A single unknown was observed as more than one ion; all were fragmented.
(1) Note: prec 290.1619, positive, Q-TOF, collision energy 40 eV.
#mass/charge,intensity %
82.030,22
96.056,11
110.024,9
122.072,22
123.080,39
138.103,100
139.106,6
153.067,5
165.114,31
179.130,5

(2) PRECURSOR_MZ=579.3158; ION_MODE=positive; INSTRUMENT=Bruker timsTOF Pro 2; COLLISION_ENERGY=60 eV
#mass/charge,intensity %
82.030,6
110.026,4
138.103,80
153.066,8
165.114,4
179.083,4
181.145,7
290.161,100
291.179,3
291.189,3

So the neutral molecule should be 289.1546 from 290.1619 as [M+H]+; 289.1543 from 579.3158 as [2M+H]+.
Formula: C14H19N5O2
Fragments: from the [M+H]+ precursor, 165.114 C8H13N4+, 138.103 C7H12N3+, 122.072 C6H8N3+, 96.056 C4H6N3+, 82.030 C4H4NO+
Smiles: Cc1cc(C(=O)N2CCn3c(C(C)C)nnc3C2C)on1
